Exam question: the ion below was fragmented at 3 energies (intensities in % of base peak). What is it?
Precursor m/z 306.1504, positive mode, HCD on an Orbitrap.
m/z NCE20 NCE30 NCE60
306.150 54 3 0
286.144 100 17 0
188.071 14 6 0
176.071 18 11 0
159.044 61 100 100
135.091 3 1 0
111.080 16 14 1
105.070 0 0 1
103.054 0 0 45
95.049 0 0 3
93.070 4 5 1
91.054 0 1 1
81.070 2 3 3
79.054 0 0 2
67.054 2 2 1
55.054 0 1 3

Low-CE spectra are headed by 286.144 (C17H20NO3+); high-CE spectra are headed by 159.044 (C10H7O2+).
Adduct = [M+H]+
Fragments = 286.144 C17H20NO3+; 188.071 C11H10NO2+; 176.071 C10H10NO2+; 159.044 C10H7O2+; 111.080 C7H11O+; 103.054 C8H7+
Formula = C17H20FNO3
Smiles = C(F)C1(CNC(=O)c2cc3c(C)cccc3o2)CCOCC1
